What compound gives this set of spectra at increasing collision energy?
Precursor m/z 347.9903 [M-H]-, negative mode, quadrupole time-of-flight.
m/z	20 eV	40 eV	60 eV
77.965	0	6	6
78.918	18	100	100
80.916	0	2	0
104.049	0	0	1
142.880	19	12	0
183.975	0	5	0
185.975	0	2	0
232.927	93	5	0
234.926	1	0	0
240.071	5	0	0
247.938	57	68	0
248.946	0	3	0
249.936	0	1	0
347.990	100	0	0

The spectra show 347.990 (C12H15BrNO4S-) as the strongest signal at low energy, with 78.918 (Br-) taking its place at high energy.
Write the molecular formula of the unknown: C12H16BrNO4S. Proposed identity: (2S)-2-(2-bromo-5-methylbenzenesulfonamido)-3-methylbutanoic acid. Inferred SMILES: Cc1ccc(Br)c(S(=O)(=O)NC(C(=O)O)C(C)C)c1.
